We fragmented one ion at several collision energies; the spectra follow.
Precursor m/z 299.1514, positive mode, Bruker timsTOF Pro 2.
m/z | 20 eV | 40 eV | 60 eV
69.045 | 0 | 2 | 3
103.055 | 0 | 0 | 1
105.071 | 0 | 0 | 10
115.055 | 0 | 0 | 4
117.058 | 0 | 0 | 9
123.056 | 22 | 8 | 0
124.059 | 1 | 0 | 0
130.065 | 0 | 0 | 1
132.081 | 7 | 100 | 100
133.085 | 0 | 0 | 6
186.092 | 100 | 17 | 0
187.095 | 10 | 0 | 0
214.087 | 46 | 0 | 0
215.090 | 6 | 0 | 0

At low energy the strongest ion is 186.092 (C12H12NO+), but at high energy 132.081 (C9H10N+) outgrows it.
Q: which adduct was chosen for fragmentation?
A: [M+H]+
Q: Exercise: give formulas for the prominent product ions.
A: 214.087 C13H12NO2+, 186.092 C12H12NO+, 132.081 C9H10N+, 123.056 C6H7N2O+
Q: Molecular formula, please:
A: C16H18N4O2
Q: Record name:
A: 2-[3-(1H-pyrazol-1-yl)propanoyl]-1,2,3,4-tetrahydroisoquinoline-1-carboxamide
Q: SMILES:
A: NC(=O)C1c2ccccc2CCN1C(=O)CCn1cccn1
